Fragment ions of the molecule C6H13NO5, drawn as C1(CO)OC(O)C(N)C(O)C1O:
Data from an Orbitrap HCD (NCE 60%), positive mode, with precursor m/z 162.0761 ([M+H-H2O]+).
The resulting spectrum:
41.038:2 42.034:5 43.018:3 44.049:100 45.033:2 53.038:4 56.049:6 60.044:4 68.049:3 69.033:4 70.065:3 72.044:24 96.044:9
